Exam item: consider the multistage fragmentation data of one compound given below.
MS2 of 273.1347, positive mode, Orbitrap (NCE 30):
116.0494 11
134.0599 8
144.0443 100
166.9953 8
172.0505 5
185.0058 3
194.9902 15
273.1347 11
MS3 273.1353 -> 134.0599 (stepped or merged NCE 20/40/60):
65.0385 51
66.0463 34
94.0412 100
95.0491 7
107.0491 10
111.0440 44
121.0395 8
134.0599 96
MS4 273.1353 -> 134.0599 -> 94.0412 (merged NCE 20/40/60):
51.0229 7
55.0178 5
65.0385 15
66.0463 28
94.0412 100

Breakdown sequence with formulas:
C14H17N4O2+ -(C6H9N3O)-> C8H8NO+ -(C2H2N)-> C6H6O+
{"adduct": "[M+H]+", "formula": "C14H16N4O2", "smiles": "COC1CCN(C(=O)c2cccc(-n3ccnn3)c2)C1", "name": "1-{3-[(3R)-3-methoxypyrrolidine-1-carbonyl]phenyl}-1H-1,2,3-triazole"}
